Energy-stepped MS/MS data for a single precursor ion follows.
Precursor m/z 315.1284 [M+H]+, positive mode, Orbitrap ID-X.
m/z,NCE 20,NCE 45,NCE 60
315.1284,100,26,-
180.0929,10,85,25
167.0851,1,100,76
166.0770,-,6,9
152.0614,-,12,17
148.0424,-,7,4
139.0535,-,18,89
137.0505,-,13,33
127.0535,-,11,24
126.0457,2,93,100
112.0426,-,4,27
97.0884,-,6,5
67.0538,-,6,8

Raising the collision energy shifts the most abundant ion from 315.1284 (C13H20FN4O2S+) to 126.0457 (C5H5FN3+).
{"formula": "C13H19FN4O2S", "smiles": "CN(C1CCCN(c2ncncc2F)C1)S(=O)(=O)C1CC1"}
